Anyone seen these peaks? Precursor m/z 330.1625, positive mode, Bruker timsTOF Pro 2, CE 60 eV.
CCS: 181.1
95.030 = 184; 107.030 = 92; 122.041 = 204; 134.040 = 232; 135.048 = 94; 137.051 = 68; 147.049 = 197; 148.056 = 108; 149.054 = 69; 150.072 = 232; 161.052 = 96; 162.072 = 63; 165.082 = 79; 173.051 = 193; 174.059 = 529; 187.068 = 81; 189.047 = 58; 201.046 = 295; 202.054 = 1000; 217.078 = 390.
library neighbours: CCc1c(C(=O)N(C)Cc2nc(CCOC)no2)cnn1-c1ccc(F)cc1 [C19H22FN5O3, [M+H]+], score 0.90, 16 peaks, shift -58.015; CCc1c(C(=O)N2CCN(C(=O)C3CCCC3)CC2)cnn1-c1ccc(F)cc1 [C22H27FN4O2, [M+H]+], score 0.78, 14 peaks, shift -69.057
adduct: [M+H]+
formula: C18H20FN3O2
precursor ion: C18H21FN3O2+
fragments: 217.078 C12H10FN2O+, 202.054 C11H7FN2O+, 201.046 C11H6FN2O+, 187.068 C11H8FN2+, 174.059 C10H7FN2+, 173.051 C10H6FN2+, 161.052 C9H6FN2+, 95.030 C6H4F+
smiles: CCc1c(C(=O)N2CC(O)C3(CC3)C2)cnn1-c1ccc(F)cc1
